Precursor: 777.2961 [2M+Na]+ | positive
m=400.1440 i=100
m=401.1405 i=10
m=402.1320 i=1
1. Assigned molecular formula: C22H20FN3O2
2. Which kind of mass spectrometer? Bruker timsTOF Pro 2
3. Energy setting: 20/40/60 eV combined
4. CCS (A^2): 275.7
